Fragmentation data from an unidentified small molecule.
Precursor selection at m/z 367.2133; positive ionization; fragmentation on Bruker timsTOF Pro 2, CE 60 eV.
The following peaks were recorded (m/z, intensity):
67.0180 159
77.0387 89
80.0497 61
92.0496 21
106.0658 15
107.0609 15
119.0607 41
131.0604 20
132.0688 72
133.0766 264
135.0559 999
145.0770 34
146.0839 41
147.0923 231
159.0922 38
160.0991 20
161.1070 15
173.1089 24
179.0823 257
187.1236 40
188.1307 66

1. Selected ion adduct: [M+H]+
2. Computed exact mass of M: 366.2056
3. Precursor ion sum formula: C21H27N4O2+
4. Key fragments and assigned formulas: 179.0823 C9H11N2O2+; 135.0559 C7H7N2O+; 133.0766 C8H9N2+
5. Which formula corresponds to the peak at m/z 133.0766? C8H9N2+
6. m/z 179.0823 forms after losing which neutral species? C12H16N2
7. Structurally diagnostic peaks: 77.0387 = phenyl
8. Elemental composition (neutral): C21H26N4O2
9. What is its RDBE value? 11
10. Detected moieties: amide; aniline nitrogen; benzene ring; pyrazole
11. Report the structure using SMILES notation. CC1Cc2c(C(=O)N3CCN(CC4CC4)c4ccccc43)n[nH]c2C(C)O1
